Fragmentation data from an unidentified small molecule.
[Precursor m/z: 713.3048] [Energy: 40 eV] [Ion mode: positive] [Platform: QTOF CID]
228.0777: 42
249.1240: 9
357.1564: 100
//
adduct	[2M+H]+
formula	C18H20N4O4
smiles	O=C(Nc1ccc(C(=O)N2CCC(C(=O)O)CC2)cc1)c1cc(C)[nH]n1
